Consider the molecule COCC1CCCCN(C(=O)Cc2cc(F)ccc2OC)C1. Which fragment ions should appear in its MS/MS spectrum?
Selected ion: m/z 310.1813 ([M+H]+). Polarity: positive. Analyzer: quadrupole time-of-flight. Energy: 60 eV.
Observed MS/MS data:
83.030	17	C5H4F+
109.045	100	C7H6F+
111.061	4	C7H8F+
112.113	6	C7H14N+
139.056	11	C8H8FO+
Ion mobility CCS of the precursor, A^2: 168.2
